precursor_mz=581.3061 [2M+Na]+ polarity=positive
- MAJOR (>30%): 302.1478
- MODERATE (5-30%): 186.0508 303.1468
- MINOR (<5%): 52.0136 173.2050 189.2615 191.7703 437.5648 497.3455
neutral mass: 279.1583
formula: C14H21N3O3
fragments: 302.1478 C14H21N3NaO3+
rdbe: 6
smiles: COc1cccc(NC(=O)CN(CC(N)=O)C(C)C)c1
instrument: Bruker timsTOF Pro 2
collision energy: 60 eV
ccs: 232.4
